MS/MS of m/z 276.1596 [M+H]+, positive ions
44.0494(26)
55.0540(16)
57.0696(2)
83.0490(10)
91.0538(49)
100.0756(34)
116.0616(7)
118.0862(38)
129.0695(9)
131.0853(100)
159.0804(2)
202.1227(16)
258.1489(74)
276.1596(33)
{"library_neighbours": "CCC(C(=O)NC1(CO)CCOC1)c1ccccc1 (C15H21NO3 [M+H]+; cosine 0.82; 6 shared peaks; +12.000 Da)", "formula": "C16H21NO3", "fragments": "258.1489 C16H20NO2+, 131.0853 C10H11+, 91.0538 C7H7+", "smiles": "CC(NC(=O)C1CCc2ccccc2C1)C(C)C(=O)O", "instrument": "Orbitrap ID-X", "collision_energy": "merged NCE 15/20/60"}
